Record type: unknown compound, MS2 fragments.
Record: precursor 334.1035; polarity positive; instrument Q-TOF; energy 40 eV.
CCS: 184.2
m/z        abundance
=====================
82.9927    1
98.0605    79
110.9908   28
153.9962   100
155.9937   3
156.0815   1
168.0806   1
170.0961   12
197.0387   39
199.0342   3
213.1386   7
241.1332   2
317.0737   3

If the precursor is [M+H]+, then M = 334.1035 - 1.0073 = 333.0962 Da.
Taking C16H16FN3O2S from the 75 candidates at 10 ppm (+4.5 ppm error, RDBE 10).
Product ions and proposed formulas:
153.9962 C6H4NO2S+, loss of C10H13FN2
98.0605 C5H8NO+, loss of C11H9FN2OS
Observed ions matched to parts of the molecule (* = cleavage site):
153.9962 *C(=O)c1ccc(C(N)=O)s1
All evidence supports C16H16FN3O2S with the connectivity NC(=O)c1ccc(C(=O)N2CCNCC2c2cccc(F)c2)s1.
